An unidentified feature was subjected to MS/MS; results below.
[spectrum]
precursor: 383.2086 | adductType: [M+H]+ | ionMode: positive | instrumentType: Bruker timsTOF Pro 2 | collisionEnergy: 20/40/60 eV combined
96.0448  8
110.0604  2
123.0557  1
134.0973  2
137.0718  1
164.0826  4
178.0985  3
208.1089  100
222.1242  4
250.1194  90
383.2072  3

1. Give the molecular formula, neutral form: C21H26N4O3
2. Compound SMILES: Cc1nc(N2CCOCC2)[nH]c(=O)c1CCC(=O)N1c2ccccc2CC1C
3. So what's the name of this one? 6-methyl-5-[3-(2-methyl-2,3-dihydro-1H-indol-1-yl)-3-oxopropyl]-2-(morpholin-4-yl)-3,4-dihydropyrimidin-4-one
